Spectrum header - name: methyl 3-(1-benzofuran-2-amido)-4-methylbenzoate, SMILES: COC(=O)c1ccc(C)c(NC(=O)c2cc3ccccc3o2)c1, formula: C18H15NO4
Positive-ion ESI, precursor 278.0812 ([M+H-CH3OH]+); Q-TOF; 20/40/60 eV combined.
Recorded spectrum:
77.039 9
79.055 3
89.039 50
104.050 3
131.050 16
145.029 93
152.063 4
165.071 3
178.078 3
194.097 6
204.081 4
207.070 9
222.092 10
232.075 3
235.063 6
249.079 9
250.087 29
278.081 100
